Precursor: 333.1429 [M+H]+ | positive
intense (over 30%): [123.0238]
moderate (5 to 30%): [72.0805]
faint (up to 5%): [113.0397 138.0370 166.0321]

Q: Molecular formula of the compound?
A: C18H21FN2OS
Q: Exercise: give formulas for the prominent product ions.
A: 166.0321 C8H8NOS+; 123.0238 C7H4FO+; 72.0805 C4H10N+
Q: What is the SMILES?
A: Cc1sc(NC(=O)c2ccccc2F)c(CN2CCCC2)c1C
Q: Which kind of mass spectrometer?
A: Orbitrap ID-X
Q: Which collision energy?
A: NCE 60%
